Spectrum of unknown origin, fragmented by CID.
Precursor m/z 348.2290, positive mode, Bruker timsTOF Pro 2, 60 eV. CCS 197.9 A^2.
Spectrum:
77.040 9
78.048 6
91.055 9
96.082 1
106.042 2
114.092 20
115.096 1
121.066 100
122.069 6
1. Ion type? [M+H]+
2. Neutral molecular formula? C19H29N3O3
3. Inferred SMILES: COc1ccc(CN2CCN(C(=O)CN3CCC(O)CC3)CC2)cc1
